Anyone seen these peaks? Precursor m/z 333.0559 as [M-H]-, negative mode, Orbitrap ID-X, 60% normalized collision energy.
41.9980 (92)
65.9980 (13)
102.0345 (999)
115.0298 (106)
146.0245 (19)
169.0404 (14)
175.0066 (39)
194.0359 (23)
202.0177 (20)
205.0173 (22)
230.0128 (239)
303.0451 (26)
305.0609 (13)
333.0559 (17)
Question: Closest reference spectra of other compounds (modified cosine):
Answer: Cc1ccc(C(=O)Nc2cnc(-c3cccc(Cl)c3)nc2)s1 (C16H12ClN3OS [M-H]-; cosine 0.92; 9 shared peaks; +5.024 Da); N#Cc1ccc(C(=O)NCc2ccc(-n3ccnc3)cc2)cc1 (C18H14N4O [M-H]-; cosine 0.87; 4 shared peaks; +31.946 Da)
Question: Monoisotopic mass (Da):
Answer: 334.0621
Question: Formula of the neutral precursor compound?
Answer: C18H11ClN4O
Question: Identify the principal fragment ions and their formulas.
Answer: 230.0128 C11H5ClN3O-, 115.0298 C7H3N2-, 102.0345 C7H4N-, 41.9980 CNO-
Question: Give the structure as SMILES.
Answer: N#Cc1ccc(C(=O)Nc2cnc(-c3cccc(Cl)c3)nc2)cc1
